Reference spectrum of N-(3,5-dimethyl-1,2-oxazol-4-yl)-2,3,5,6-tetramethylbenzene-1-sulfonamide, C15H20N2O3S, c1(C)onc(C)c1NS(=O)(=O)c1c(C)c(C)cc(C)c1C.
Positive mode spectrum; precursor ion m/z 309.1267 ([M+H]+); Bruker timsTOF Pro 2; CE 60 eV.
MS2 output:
	65.0386 / 3
	77.0389 / 53 [C6H5+]
	79.0545 / 39
	91.0545 / 100
	93.0701 / 12
	95.0603 / 9 [C5H7N2+]
	102.0459 / 3
	103.0545 / 32
	105.0702 / 91
	107.0853 / 4
	115.0544 / 52 [C9H7+]
	117.0703 / 85 [C9H9+]
	131.0858 / 10 [C10H11+]
	133.1015 / 27 [C10H13+]
